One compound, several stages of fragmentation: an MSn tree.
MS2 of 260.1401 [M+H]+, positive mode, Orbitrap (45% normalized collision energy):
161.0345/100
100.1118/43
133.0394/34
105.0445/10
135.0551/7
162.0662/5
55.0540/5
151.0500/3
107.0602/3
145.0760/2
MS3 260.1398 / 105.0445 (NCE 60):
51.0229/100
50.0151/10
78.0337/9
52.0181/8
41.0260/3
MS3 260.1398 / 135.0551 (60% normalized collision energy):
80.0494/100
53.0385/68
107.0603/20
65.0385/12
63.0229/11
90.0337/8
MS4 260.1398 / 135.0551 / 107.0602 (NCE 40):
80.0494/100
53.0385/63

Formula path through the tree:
C14H18N3O2+, minus C8H13NO2 gives C6H5N2+
C14H18N3O2+, minus C7H11NO gives C7H7N2O+, minus CO gives C6H7N2+
formula: C14H17N3O2
smiles: O=C1Cc2c(C(=O)N3CCCCCC3)ccnc2N1
